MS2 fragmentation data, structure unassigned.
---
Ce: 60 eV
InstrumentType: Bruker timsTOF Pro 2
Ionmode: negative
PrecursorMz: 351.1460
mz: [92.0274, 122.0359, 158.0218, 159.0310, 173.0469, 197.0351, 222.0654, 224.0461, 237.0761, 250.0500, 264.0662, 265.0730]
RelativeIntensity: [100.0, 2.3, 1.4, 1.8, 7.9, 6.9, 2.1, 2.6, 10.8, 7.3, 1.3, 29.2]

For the [M-H]- case the neutral comes to 351.1460 + 1.0073 = 352.1533 Da.
Accurate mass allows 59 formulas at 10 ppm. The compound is C19H20N4O3 (-0.7 ppm, 12 rings plus double bonds).
Taking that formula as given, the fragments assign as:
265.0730 C14H9N4O2-, loss of C5H10O
237.0761 C13H9N4O-, loss of C6H10O2
173.0469 C8H5N4O-, loss of C11H14O2
Fragment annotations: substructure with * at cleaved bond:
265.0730 *Oc1cccc(C(=O)Nc2ccc3nc(C)nn3c2)c1
237.0761 *c1cccc(C(=O)Nc2ccc3nc(*)nn3c2)c1
173.0469 *C(=O)Nc1ccc2nc(C)nn2c1
The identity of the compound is Cc1nc2ccc(NC(=O)c3cccc(OCC4CCCO4)c3)cn2n1, formula C19H20N4O3.
